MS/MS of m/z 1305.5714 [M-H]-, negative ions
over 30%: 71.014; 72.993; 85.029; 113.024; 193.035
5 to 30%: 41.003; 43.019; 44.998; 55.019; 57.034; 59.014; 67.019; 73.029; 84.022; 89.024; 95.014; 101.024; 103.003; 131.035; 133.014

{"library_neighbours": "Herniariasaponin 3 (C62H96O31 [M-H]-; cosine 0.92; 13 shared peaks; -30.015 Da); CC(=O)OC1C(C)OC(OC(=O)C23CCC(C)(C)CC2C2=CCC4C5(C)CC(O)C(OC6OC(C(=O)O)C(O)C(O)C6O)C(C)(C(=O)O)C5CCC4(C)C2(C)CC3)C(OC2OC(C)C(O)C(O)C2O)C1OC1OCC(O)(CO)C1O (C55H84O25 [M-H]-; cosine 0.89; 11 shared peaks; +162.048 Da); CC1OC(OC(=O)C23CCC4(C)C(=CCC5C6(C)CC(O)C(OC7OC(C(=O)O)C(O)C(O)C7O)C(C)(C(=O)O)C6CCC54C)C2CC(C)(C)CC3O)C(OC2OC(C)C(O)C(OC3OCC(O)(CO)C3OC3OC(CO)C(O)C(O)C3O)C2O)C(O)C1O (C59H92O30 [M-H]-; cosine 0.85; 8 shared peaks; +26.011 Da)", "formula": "C61H94O30", "diagnostic_ions": "113.024 = hexuronic-acid or hexose ring fragment; 59.014 = acetate or sugar cross-ring ion", "smiles": "C1(OC2C(O)C(C)OC(OC3C(OC(=O)C45CCC(C)(C)CC4C4=CCC6C7(C)CC(O)C(OC8OC(C(=O)O)C(O)C(O)C8O)C(C)(C(=O)O)C7CCC6(C)C4(C)CC5)OC(C)C(OC(C)=O)C3OC3OCC(O)(CO)C3O)C2O)OC(CO)C(O)C(O)C1O", "name": "Herniariasaponin 7", "instrument": "Orbitrap ID-X, MSn scans merged into one pseudo-MS2", "collision_energy": "NCE 20/40/45/60 merged"}
